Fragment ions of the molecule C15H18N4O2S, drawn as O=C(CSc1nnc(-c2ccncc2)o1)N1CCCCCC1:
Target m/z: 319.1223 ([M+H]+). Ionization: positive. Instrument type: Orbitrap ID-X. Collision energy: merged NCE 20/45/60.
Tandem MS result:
98.096[173]
121.039[152]
123.013[105]
124.112[74]
130.068[107]
136.021[172]
172.079[270]
319.122[999]
